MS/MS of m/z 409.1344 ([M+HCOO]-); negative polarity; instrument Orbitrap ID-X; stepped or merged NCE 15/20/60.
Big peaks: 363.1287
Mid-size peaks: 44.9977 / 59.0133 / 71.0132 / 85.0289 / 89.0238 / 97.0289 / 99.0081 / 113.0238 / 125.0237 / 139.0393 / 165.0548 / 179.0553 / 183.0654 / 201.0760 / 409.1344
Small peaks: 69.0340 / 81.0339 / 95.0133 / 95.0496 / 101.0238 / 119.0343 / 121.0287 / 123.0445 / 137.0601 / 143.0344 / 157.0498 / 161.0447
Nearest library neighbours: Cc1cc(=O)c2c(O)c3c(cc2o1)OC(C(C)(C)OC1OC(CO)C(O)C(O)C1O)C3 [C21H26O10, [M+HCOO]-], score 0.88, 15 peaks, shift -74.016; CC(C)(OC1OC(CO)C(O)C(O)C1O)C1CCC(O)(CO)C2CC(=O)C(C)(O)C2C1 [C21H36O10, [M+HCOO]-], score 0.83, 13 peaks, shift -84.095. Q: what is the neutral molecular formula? C15H24O10. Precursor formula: C16H25O12-. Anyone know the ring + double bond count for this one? 4. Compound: Harpagide. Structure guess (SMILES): O1C(CO)C(O)C(O)C(O)C1OC1OC=CC2(O)C(O)CC(C)(O)C12. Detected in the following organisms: Scrophularia ningpoensis, Harpagophytum procumbens and others.
